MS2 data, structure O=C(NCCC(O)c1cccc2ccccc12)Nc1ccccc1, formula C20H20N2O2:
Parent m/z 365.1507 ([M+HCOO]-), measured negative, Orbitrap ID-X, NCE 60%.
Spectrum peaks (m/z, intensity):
41.0028 = 3 C2HO-;
41.9980 = 25 CNO-;
44.0136 = 15 CH2NO-;
44.9976 = 100;
92.0499 = 31 C6H6N-;
169.0650 = 93
